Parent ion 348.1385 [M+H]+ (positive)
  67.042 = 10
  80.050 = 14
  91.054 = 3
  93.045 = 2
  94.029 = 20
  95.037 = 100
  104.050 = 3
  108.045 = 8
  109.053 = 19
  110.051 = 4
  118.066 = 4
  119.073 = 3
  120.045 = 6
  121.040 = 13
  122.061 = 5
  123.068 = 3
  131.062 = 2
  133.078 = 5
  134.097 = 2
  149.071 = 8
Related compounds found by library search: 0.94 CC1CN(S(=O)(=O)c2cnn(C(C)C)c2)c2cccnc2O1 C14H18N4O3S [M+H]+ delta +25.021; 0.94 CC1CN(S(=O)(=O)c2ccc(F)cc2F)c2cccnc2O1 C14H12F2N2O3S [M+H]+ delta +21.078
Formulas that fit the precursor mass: C9H23ClFN7O2S (+1.7 ppm), C17H21N3O3S (+2.5 ppm), C18H14FN7 (+5.0 ppm), C17H21F4NS (-5.4 ppm), C12H27FNO5PS (-5.6 ppm); 73 CHNOPSFCl formulas within 10 ppm
What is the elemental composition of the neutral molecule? C17H21N3O3S
For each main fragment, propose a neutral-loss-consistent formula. 149.071 C8H9N2O+; 121.040 C6H5N2O+; 109.053 C6H7NO+; 108.045 C6H6NO+; 95.037 C5H5NO+; 94.029 C5H4NO+; 80.050 C5H6N+; 67.042 C4H5N+
RDB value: 9
Structure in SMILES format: Cc1ccc(S(=O)(=O)N2CC(C)Oc3ncccc32)cc1N(C)C
Instrument: Bruker timsTOF Pro 2
Energy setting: 60 eV
CCS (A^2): 181.4
